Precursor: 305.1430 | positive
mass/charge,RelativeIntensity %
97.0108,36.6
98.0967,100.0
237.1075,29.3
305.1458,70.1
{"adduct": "[M+H]+", "formula": "C15H20N4OS", "fragments": "98.0967 C6H12N+, 97.0108 C5H5S+", "groups": "urea; piperidine; thiophene; imidazole", "smiles": "O=C(NCc1cccs1)N1CCC(Cn2ccnc2)CC1", "instrument": "Orbitrap ID-X", "collision_energy": "20% (normalized)"}
